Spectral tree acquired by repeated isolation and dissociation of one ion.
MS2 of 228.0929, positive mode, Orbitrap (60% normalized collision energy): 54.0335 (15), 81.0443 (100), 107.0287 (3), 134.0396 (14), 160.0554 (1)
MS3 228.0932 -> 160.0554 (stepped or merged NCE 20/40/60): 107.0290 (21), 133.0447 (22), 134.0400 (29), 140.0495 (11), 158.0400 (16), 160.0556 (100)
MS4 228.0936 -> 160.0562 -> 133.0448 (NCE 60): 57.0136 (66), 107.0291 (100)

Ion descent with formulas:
C13H11FN3+ -(C3H4N2)-> C10H7FN+ -(CHN)-> C9H6F+
Question: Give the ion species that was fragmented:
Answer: [M+H]+
Question: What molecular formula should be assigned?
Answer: C13H10FN3
Question: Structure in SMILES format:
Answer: N#Cc1ccc(C2CCc3cncn32)c(F)c1
Question: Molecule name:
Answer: osilodrostat
